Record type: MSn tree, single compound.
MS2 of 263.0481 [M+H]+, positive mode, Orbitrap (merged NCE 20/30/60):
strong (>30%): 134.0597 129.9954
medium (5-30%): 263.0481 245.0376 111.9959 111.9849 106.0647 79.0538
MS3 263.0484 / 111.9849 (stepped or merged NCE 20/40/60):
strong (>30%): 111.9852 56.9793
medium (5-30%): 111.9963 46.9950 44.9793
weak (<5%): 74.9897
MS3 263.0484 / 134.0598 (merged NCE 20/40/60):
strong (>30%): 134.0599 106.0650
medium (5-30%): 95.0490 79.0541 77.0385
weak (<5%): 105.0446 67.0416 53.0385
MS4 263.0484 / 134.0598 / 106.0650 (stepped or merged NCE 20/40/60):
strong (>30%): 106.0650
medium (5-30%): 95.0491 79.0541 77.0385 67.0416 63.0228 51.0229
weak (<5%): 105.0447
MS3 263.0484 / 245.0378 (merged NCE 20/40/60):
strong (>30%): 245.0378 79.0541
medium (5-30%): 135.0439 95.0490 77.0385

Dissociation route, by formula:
C12H11N2O3S+, minus C8H9NO2 gives C4H2NOS+
C12H11N2O3S+, minus C4H3NO2S gives C8H8NO+, minus CO gives C7H8N+
C12H11N2O3S+, minus H2O gives C12H9N2O2S+
Molecular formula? C12H10N2O3S
SMILES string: Cc1cc(NC(=O)c2cscn2)ccc1C(=O)O
